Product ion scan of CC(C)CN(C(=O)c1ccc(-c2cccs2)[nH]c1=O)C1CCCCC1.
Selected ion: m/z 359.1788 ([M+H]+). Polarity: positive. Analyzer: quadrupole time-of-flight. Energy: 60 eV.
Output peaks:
204.0121 -> 1.00 C10H6NO2S+
121.0115 -> 0.59
148.0224 -> 0.28 C8H6NS+
120.0089 -> 0.19 C6H2NO2+
133.0114 -> 0.15
104.0501 -> 0.13 C7H6N+
176.0170 -> 0.10 C9H6NOS+
203.0282 -> 0.09 C10H7N2OS+
CCS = 189.8
